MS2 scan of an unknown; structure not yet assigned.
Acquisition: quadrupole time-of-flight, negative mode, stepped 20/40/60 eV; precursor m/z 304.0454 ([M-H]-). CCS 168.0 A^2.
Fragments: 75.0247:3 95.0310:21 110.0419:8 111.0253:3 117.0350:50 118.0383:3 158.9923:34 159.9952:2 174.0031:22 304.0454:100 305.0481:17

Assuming [M-H]-, subtracting the adduct gives 304.0454 + 1.0073 = 305.0527 Da for the neutral.
Elemental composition C15H12FNO3S (+1.6 ppm, RDBE 10), picked from 59 formulas within 10 ppm.
Fragment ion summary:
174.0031 C6H5FNO2S-, loss of C9H6O
158.9923 C6H4FO2S-, loss of C9H7NO
117.0350 C8H5O-, loss of C7H6FNO2S
95.0310 C6H4F-, loss of C9H7NO3S
Fragment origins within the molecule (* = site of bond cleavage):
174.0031 *NS(=O)(=O)c1cccc(F)c1
158.9923 *S(=O)(=O)c1cccc(F)c1
117.0350 *c1cc2ccccc2o1
95.0310 *c1cccc(F)c1
ID: c12ccccc1cc(CNS(=O)(=O)c1cccc(F)c1)o2  FORMULA: C15H12FNO3S
